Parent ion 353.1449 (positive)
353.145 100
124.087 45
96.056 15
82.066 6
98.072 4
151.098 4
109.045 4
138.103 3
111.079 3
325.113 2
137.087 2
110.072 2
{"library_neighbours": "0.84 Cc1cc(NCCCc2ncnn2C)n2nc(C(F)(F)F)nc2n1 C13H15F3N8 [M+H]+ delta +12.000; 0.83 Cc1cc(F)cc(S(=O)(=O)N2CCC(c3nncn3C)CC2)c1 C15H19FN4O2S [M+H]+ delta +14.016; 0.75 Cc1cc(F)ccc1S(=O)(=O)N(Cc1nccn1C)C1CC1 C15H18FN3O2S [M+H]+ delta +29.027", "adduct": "[M+H]+", "formula": "C16H21FN4O2S", "groups": "sulfonamide, benzene ring, piperidine, aryl fluoride", "smiles": "CCn1cnnc1C1CCN(S(=O)(=O)c2ccc(C)c(F)c2)CC1", "instrument": "Bruker timsTOF Pro 2", "collision_energy": "stepped 20/40/60 eV", "ccs": "180.1"}
